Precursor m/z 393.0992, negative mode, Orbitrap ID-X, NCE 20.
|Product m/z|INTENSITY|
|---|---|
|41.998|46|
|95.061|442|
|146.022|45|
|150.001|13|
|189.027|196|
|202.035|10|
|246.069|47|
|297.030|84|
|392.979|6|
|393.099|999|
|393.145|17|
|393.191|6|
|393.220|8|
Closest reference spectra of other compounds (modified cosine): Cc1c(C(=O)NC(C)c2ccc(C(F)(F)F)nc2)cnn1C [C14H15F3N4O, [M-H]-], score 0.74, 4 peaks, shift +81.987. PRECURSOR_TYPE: [M-H]-. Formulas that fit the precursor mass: C15H15F5N4O3 (+0.1 ppm), C18H17F3N4OS (-2.6 ppm), C20H20F2O4S (+3.7 ppm); 94 CHNOPSFCl formulas within 5 ppm. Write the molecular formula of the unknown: C18H17F3N4OS. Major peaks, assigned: 246.069 C12H12N3OS-, 95.061 C5H7N2-, 41.998 CNO-. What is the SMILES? N(CC(c1ccsc1)n1nc(C)cc1C)C(=O)c1ccc(C(F)(F)F)nc1.
